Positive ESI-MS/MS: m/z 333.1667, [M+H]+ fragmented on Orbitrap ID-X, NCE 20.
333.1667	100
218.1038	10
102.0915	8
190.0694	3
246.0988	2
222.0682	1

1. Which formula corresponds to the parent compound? C15H20N6O3
2. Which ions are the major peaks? 218.1038 C10H12N5O+; 102.0915 C5H12NO+
3. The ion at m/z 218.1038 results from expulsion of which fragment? C5H9NO2
4. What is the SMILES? Cn1cnc2c(N3CCOC(C(=O)N4CCOCC4)C3)ncnc21
